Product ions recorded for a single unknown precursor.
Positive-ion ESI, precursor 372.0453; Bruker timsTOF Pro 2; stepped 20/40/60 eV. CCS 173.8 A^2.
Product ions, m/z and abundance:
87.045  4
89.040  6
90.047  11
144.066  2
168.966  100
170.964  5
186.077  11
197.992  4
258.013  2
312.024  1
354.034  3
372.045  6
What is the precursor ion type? [M+H]+. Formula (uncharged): C15H18BrNO5. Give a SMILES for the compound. O=C(O)CCN(Cc1cccc(Br)c1)C(=O)C1COCCO1.
